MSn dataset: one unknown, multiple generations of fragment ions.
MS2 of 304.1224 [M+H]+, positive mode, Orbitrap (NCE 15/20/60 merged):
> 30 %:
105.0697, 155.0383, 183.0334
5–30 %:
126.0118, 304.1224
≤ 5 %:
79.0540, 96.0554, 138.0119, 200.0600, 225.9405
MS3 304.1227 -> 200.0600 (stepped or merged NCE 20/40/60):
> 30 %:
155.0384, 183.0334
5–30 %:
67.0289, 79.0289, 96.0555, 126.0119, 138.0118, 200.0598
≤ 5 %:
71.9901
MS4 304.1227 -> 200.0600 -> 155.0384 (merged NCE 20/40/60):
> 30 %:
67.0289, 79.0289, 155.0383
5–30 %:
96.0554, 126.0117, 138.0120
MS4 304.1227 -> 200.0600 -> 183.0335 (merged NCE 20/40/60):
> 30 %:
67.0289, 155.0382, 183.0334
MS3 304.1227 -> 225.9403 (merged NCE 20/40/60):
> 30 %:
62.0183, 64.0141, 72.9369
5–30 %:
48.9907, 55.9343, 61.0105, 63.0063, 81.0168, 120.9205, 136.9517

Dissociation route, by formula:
C14H18N5OS+ -(C8H8)-> C6H10N5OS+ -(CH3NO)-> C5H7N4S+
C14H18N5OS+ -(C8H8)-> C6H10N5OS+ -(H3N)-> C6H7N4OS+
- Determine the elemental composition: C14H17N5OS
- Proposed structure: CC(NC(=O)CSc1nc(N)cc(N)n1)c1ccccc1
